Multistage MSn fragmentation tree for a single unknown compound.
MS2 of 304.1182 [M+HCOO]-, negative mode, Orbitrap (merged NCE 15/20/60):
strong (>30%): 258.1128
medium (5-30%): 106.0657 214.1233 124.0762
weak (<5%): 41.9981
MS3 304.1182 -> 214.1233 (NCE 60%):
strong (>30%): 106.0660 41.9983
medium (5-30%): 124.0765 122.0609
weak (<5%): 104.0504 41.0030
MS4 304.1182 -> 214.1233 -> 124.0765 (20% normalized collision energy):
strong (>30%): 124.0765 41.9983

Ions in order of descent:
C16H18NO5- -(C2H2O4)-> C14H16NO- -(C7H6)-> C7H10NO-
Question: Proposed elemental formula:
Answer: C15H17NO3
Question: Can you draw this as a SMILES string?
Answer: Cc1ccc(NC(=O)C2C3CCCC32)cc1C(=O)O
